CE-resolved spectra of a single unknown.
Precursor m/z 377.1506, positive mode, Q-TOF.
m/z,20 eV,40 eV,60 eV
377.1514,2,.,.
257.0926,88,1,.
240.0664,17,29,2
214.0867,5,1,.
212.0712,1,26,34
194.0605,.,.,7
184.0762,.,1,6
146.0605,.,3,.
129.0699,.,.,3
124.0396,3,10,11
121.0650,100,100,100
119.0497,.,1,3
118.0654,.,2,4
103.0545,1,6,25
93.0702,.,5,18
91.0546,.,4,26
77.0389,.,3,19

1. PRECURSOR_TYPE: [M+H]+
2. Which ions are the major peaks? 257.0926 C14H13N2O3+, 240.0664 C14H10NO3+, 212.0712 C13H10NO2+, 124.0396 C6H6NO2+, 121.0650 C8H9O+, 103.0545 C8H7+, 93.0702 C7H9+, 91.0546 C7H7+
3. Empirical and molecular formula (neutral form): C22H20N2O4
4. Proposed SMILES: c1(C(=O)NC2CCCc3occc32)occc1CN1C(=O)Cc2ccccc21
5. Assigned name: 3-[(2-oxo-2,3-dihydro-1H-indol-1-yl)methyl]-N-(4,5,6,7-tetrahydro-1-benzofuran-4-yl)furan-2-carboxamide
